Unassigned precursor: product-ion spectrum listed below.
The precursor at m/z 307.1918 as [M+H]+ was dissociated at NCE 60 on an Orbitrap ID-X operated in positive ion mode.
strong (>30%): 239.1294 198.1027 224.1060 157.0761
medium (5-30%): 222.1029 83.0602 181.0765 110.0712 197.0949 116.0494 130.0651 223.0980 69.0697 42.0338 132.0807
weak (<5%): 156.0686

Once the [M+H]+ adduct is accounted for, M = 307.1918 - 1.0073 = 306.1845 Da.
8 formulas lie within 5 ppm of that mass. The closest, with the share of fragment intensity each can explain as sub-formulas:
C19H22N4 +0.3 ppm, 100%
C15H27FO5 +0.9 ppm, 42%
C9H20F2N10 +1.6 ppm, 78%
C16H31FS2 -2.0 ppm, 42%
C11H26N6O2S +2.4 ppm, 77%
The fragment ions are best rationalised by C19H22N4 (delta +0.3 ppm, RDBE 11).
Fragment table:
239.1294 C14H15N4+, loss of C5H8
224.1060 C13H12N4+, loss of C6H11
223.0980 C13H11N4+, loss of C6H12
222.1029 C14H12N3+, loss of C5H11N
198.1027 C12H12N3+, loss of C7H11N
197.0949 C12H11N3+, loss of C7H12N
69.0697 C5H9+, loss of C14H14N4
All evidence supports C19H22N4 with the connectivity Cc1cc(NC2CCCC2)n2nc(C)c(-c3ccccc3)c2n1.
